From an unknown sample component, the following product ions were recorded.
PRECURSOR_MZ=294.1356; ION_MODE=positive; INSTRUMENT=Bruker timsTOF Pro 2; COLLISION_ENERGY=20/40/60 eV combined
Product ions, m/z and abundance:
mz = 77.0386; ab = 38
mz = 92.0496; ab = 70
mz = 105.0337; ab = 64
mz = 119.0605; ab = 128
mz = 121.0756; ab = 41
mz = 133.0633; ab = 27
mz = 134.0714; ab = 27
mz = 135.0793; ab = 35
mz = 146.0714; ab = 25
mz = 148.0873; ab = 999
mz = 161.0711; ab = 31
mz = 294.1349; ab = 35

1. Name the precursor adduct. [M+H]+
2. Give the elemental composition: C16H15N5O
3. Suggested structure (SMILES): c1ccc(-c2nc(CN3CCc4cncnc4C3)no2)cc1
